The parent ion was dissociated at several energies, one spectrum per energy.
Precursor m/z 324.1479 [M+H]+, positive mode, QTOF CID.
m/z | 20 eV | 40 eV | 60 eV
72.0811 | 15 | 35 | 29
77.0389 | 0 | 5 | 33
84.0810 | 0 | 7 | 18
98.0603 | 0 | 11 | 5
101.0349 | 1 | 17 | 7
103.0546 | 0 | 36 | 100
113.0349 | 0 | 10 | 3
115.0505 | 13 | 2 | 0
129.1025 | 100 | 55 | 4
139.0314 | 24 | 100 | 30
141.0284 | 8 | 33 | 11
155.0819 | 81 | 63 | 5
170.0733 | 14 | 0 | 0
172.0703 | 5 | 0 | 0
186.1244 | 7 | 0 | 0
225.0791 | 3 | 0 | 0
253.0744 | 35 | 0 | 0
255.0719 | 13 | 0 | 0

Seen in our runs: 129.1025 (C6H13N2O+) tops the low-energy scan, 103.0546 (C8H7+) tops the high-energy scan.
For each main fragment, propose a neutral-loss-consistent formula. 253.0744 C12H14ClN2O2+, 170.0733 C9H13ClN+, 155.0819 C7H11N2O2+, 139.0314 C8H8Cl+, 129.1025 C6H13N2O+, 115.0505 C4H7N2O2+, 113.0349 C4H5N2O2+, 103.0546 C8H7+. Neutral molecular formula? C16H22ClN3O2. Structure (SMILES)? CC(c1cccc(Cl)c1)N(C)C(=O)NCC(=O)N1CCCC1.
